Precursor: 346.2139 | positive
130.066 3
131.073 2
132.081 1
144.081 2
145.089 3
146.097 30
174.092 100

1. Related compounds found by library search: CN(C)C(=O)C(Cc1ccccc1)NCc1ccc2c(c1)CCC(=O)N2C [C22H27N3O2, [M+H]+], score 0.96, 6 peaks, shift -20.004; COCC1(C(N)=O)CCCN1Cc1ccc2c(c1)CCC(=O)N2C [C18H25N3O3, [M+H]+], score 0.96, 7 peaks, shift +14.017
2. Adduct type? [M+H]+
3. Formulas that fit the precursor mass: C17H24FN7 (-3.2 ppm), C19H27N3O3 (+4.0 ppm), C24H27NO (-7.7 ppm); 27 CHNOPSFCl formulas within 10 ppm
4. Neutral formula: C19H27N3O3
5. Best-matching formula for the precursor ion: C19H28N3O3+
6. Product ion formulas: 174.092 C11H12NO+, 146.097 C10H12N+, 130.066 C9H8N+
7. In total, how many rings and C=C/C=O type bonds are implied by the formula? 8
8. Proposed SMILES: c12cc(CN3CCCC3(COC)C(=O)NC)ccc1N(C)C(=O)CC2
9. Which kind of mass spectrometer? Bruker timsTOF Pro 2
10. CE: stepped 20/40/60 eV
